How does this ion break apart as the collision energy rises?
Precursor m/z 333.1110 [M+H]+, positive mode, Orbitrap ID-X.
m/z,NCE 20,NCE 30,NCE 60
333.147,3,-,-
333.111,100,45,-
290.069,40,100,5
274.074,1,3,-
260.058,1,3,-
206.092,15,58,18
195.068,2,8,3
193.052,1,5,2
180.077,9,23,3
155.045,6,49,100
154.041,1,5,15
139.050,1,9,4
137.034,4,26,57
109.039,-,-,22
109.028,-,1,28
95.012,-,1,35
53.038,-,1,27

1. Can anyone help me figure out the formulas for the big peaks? 290.069 C14H13ClN3O2+, 206.092 C10H12N3O2+, 180.077 C8H10N3O2+, 154.041 C8H9ClN+, 137.034 C6H5N2O2+, 109.039 C5H5N2O+, 53.038 C4H5+
2. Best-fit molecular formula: C16H17ClN4O2
3. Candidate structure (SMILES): Cn1nc(C(=O)N2CCN(c3ccccc3Cl)CC2)ccc1=O
